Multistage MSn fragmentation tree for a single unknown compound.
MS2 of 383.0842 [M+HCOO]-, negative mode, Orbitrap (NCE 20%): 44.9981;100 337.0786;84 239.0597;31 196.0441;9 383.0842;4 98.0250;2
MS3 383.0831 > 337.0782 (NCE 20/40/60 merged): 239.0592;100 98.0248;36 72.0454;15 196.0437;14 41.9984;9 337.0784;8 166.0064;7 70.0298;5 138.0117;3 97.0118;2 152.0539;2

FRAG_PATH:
C17H20ClN2O4S- -(CH2O2)-> C16H18ClN2O2S-
Q: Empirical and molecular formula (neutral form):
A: C16H19ClN2O2S
Q: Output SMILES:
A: CC(O)(CNC(=O)NCc1ccc(Cl)cc1)Cc1ccsc1
